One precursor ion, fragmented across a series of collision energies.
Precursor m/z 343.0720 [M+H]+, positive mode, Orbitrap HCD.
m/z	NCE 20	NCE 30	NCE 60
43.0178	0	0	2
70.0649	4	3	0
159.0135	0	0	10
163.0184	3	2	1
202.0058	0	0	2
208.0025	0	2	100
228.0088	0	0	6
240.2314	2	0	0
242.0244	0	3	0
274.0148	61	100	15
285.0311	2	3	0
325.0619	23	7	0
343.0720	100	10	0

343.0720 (C15H14F3N2O2S+) rules the low-energy spectrum, and 208.0025 (C10H4F2NS+) rules the high-energy one.
{"fragments": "325.0619 C15H12F3N2OS+, 208.0025 C10H4F2NS+", "formula": "C15H13F3N2O2S", "smiles": "CC1(O)CN(C(=O)c2nc(-c3cccc(C(F)(F)F)c3)cs2)C1"}
